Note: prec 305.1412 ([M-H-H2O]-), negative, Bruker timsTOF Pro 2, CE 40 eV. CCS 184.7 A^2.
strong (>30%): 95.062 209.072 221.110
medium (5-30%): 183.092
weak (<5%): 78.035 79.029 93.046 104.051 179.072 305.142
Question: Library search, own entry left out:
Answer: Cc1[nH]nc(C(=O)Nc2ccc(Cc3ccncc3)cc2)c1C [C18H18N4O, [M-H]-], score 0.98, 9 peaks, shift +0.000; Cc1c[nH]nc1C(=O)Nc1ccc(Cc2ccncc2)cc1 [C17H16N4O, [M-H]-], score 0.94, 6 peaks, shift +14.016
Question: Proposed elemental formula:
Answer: C18H20N4O2
Question: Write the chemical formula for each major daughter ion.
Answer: 209.072 C13H9N2O-; 183.092 C12H11N2-; 95.062 C5H7N2-
Question: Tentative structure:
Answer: COc1ccc2[nH]cc(CC(=O)N3CCCC3c3ncc[nH]3)c2c1
